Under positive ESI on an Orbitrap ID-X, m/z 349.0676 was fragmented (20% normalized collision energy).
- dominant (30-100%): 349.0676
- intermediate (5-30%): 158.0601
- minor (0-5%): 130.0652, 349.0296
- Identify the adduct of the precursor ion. [M+H]+
- Formulas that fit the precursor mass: C10H15F3N2O6S (+0.1 ppm), C16H16N2O3S2 (+0.3 ppm), C11H19F2O6PS (-1.4 ppm); 64 CHNOPSFCl formulas within 5 ppm
- Anyone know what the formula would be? C16H16N2O3S2
- Looking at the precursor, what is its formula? C16H17N2O3S2+
- Resolved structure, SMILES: CCc1ccc(S(=O)(=O)NCc2cccnc2-c2ccco2)s1
